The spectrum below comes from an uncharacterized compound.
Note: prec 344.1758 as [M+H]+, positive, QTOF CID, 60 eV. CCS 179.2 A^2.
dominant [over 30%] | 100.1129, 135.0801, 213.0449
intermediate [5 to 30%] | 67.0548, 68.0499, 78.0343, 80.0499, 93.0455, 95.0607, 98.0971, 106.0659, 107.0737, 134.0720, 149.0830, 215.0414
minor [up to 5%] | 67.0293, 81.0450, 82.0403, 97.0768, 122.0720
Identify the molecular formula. C14H25N5O3S
Deduced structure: COCc1nc2n(n1)CCCC2NS(=O)(=O)N1CCCCCC1
